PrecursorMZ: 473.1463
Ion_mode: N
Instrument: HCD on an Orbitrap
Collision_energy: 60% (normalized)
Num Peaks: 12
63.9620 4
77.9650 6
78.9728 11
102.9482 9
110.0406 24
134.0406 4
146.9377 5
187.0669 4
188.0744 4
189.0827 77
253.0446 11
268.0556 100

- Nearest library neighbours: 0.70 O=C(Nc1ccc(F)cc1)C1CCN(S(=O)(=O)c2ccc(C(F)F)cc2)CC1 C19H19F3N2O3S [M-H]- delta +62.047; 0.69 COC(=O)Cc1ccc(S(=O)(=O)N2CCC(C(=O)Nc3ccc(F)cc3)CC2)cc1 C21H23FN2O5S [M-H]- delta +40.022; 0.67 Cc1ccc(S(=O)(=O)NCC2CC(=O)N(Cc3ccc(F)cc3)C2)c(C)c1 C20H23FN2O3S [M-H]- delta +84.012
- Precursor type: [M-H]-
- Monoisotopic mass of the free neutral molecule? 474.1537
- Candidate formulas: C23H24F2N4O3S (-0.3 ppm), C21H18F4N8O (-0.8 ppm), C24H26O10 (+2.1 ppm), C13H25F2N8O7P (-3.4 ppm), C15H28F5N2O7P (-3.9 ppm); 165 CHNOPSFCl formulas within 5 ppm
- Neutral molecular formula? C23H24F2N4O3S
- Assign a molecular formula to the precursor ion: C23H23F2N4O3S-
- Annotate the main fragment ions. 268.0556 C11H11FN3O2S-, 110.0406 C6H5FN-, 78.9728 HNO2S-
- What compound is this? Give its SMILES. Cc1nn(-c2ccc(F)cc2)c(C)c1S(=O)(=O)N1CCC(C(=O)Nc2ccccc2F)CC1
